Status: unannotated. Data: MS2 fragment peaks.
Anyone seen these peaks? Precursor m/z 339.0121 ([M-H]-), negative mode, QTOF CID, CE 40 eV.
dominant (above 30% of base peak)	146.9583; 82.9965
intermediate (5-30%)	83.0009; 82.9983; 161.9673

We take [M-H]-, so the intact neutral weighs 339.0121 + 1.0073 = 340.0194 Da.
formula_candidates=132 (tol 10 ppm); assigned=C13H12N2O5S2; error=+1.8 ppm; rdbe=9
Given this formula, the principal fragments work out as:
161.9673 C4H4NO2S2-, loss of C9H7NO3
146.9583 C4H3O2S2-, loss of C9H8N2O3
82.9965 C4H3S-, loss of C9H8N2O5S
Fragment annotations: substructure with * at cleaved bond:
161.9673 *NS(=O)(=O)c1csc(*)c1
146.9583 *c1cc(S(*)(=O)=O)cs1
82.9965 *c1csc(*)c1
Our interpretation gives 4-[(2-carbamoyl-6-methylphenyl)sulfamoyl]thiophene-2-carboxylic acid (C13H12N2O5S2): Cc1cccc(C(N)=O)c1NS(=O)(=O)c1csc(C(=O)O)c1
